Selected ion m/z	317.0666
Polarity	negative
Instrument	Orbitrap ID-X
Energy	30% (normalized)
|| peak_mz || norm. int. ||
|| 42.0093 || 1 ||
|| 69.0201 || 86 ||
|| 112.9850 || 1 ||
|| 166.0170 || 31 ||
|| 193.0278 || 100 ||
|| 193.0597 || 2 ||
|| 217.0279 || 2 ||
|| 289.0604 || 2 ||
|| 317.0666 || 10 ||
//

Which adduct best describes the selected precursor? [M-H]-
Molecular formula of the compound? C12H11ClN8O
Major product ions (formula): 193.0278 C8H6ClN4-, 69.0201 CHN4-
Annotated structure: O=C(CCn1cnnn1)Nc1cc(Cl)ccc1-n1cncn1
